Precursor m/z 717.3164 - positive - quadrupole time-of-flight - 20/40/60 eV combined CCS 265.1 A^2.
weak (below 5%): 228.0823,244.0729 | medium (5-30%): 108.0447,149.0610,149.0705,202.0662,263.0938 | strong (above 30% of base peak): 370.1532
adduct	[2M+Na]+
formula	C18H22FN3O3
smiles	Cc1nn(C)c(C)c1OCC(=O)N1CC(O)CC1c1ccc(F)cc1
